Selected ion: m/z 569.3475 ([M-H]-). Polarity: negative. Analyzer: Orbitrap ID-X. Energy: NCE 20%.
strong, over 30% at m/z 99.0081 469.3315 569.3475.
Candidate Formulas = C29H51ClN4O5 (0.0 ppm), C32H52F2O4S (-1.2 ppm), C34H50O7 (-1.5 ppm), C22H50N8O7S (+4.3 ppm); 93 CHNOPSFCl formulas within 5 ppm
Formula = C34H50O7
Fragments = 469.3315 C30H45O4-, 99.0081 C4H3O3-
Smiles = CC1(C(=O)O)CCC2(C)CCC3(C)C(=CC(=O)C4C5(C)CCC(OC(=O)CCC(=O)O)C(C)(C)C5CCC43C)C2C1
Name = carbenoxolone
